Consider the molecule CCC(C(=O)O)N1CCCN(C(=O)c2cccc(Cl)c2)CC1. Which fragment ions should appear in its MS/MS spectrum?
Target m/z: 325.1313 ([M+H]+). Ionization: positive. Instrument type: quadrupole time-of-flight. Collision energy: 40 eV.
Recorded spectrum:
m/z = 96.082 | rel_int = 3 | annotation = C6H10N+; m/z = 111.000 | rel_int = 22 | annotation = C6H4Cl+; m/z = 138.995 | rel_int = 100 | annotation = C7H4ClO+; m/z = 196.053 | rel_int = 9 | annotation = C10H11ClNO+; m/z = 208.053 | rel_int = 22 | annotation = C11H11ClNO+; m/z = 222.069 | rel_int = 3 | annotation = C12H13ClNO+; m/z = 236.085 | rel_int = 3 | annotation = C13H15ClNO+; m/z = 279.127 | rel_int = 3 | annotation = C15H20ClN2O+
CCS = 174.4
